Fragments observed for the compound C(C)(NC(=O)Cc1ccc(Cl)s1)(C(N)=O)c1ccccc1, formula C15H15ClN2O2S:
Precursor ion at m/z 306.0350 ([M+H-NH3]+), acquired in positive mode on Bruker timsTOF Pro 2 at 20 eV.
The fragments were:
120.0812:999[C8H10N+] 130.9720:63[C5H4ClS+] 278.0414:80[C14H13ClNOS+]
